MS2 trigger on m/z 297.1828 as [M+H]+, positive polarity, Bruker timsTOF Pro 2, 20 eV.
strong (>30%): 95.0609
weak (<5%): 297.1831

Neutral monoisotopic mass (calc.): 296.1749. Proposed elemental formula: C16H20N6. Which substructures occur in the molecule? secondary amine; nitrile; pyridine; piperidine; imidazole. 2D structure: Cn1cncc1CNC1CCN(c2ccc(C#N)cn2)CC1.
